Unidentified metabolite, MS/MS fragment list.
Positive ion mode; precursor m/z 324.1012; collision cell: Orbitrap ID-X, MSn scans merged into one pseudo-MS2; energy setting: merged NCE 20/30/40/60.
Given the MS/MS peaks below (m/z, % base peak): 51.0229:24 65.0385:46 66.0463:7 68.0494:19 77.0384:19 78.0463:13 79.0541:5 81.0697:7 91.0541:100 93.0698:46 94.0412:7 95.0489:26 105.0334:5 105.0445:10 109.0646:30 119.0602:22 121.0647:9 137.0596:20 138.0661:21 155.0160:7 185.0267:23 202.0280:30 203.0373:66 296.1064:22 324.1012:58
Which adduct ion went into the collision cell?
[M+H]+
Formula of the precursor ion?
C14H18N3O4S+
Diagnostic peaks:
77.0384 = phenyl
Formula:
C14H17N3O4S
Unsaturation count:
8
Detected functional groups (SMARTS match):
methoxy; sulfonamide; benzene ring; pyrrolidine
Proposed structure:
COc1ccc(C)cc1S(=O)(=O)N1CCC(c2ncon2)C1
